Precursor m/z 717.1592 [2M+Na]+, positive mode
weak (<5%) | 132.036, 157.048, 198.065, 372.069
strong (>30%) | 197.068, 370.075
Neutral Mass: 347.0852
Formula: C15H14FN5O2S
Rdbe: 11
Groups: sulfonamide, benzene ring, pyrazole, pyrimidine, aryl fluoride
Smiles: c1ccnc(-n2nc(C)cc2NS(=O)(=O)c2c(C)cccc2F)n1
Name: 2-fluoro-6-methyl-N-[3-methyl-1-(pyrimidin-2-yl)-1H-pyrazol-5-yl]benzene-1-sulfonamide
Instrument: Bruker timsTOF Pro 2
Collision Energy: 60 eV
Ccs: 261.6
